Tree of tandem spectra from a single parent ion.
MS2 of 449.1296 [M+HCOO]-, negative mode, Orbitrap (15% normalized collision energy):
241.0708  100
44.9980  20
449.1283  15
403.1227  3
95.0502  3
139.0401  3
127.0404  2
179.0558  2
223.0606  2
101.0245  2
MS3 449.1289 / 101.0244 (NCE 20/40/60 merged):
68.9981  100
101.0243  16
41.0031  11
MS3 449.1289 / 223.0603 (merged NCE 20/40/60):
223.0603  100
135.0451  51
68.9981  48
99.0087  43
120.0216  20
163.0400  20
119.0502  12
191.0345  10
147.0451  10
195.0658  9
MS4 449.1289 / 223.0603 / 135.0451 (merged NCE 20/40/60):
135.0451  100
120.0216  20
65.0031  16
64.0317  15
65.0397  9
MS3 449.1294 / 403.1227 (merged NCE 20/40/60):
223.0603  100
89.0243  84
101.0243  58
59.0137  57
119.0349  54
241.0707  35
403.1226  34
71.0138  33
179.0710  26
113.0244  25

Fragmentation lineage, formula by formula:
C18H25O13-, minus C14H20O10 gives C4H5O3-
C18H25O13-, minus C7H14O8 gives C11H11O5-, minus C3H4O3 gives C8H7O2-
C18H25O13-, minus CH2O2 gives C17H23O11-
Formula: C17H24O11
Np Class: Terpenoids; Monoterpenoids
Name: Hastatoside
Smiles: COC(=O)C1=COC(OC2OC(CO)C(O)C(O)C2O)C2C(C)CC(=O)C12O
